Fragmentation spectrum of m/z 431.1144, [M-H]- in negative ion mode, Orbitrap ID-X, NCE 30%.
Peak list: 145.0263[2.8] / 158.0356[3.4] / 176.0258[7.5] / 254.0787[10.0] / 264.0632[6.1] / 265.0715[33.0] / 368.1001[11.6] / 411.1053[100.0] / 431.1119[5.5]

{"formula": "C21H16F4N4O2", "smiles": "Fc1cc2[nH]ncc2cc1NC(=O)C1=C(C)NC(=O)CC1c1ccc(C(F)(F)F)cc1"}
